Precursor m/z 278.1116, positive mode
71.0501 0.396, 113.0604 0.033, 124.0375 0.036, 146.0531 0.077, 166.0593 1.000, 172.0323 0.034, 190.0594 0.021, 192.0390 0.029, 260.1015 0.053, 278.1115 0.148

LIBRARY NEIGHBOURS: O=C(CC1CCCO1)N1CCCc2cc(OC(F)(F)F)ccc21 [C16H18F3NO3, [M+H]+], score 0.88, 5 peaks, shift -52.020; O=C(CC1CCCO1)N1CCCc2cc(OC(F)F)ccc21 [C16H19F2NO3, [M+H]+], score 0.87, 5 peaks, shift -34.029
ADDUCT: [M+H]+
NEUTRAL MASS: 277.1038
FORMULA: C11H14F3N3O2
SMILES: C1(CC(=O)Nc2cc(C(F)(F)F)n(C)n2)CCCO1
INSTRUMENT: Bruker timsTOF Pro 2
COLLISION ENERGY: 20/40/60 eV combined
CCS: 156.7
